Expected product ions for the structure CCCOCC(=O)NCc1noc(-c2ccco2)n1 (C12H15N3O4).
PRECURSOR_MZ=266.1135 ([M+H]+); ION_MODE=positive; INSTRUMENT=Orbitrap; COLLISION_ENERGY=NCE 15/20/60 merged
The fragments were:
178.0610 (100), 95.0125 (98), 266.1133 (63), 44.0494 (49), 160.0504 (34), 43.0542 (24), 41.0385 (21), 130.0861 (17), 206.0560 (15), 166.0610 (13), 81.0333 (12), 110.0347 (11)
